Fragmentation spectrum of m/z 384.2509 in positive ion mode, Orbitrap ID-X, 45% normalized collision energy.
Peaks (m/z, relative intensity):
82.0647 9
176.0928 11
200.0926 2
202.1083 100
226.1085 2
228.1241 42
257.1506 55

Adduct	[M+H]+
Formula	C20H29N7O
Smiles	Cc1nc(N2CCN(CC(=O)N3CCC(C)CC3)CC2)cc(-n2cccn2)n1
Name	2-{4-[2-methyl-6-(1H-pyrazol-1-yl)pyrimidin-4-yl]piperazin-1-yl}-1-(4-methylpiperidin-1-yl)ethan-1-one
